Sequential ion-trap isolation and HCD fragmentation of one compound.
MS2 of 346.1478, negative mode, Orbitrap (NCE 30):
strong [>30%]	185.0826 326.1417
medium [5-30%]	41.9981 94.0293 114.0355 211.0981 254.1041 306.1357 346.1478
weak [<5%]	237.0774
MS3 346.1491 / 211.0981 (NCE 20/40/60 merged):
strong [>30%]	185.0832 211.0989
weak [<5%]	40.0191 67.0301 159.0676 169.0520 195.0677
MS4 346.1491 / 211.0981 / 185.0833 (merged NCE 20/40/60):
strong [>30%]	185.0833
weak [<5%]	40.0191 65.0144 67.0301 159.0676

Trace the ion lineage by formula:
C17H18F2N5O-, minus C5H7F2NO gives C12H11N4-, minus C2H2 gives C10H9N4-
{"adduct": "[M-H]-", "formula": "C17H19F2N5O", "smiles": "C=CCC(F)(F)C(=O)N1CCN(c2cc(-c3cccnc3)[nH]n2)CC1"}
